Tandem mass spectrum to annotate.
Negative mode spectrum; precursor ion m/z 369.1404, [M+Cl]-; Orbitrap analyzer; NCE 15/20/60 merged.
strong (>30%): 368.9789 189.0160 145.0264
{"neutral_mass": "334.1715", "precursor_ion": "C18H26ClN2O2S-", "formula": "C18H26N2O2S", "rdbe": "7", "groups": "nitrile; sulfonamide; benzene ring; pyrrolidine", "smiles": "Cc1ccccc1C1CC(C)N(S(=O)(=O)CC(C)(C)CC#N)C1"}
